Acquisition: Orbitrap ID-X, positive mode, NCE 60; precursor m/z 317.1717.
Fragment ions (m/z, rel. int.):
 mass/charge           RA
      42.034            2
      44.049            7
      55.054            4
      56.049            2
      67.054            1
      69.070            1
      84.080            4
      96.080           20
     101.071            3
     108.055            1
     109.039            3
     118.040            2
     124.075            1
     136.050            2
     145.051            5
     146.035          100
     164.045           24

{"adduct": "[M+H]+", "formula": "C15H20N6O2", "groups": "amide, tertiary amine, piperidine, pyrazole, pyrimidine", "smiles": "CNC(=O)CN1CCC(NC(=O)c2cnn3cccnc23)CC1"}
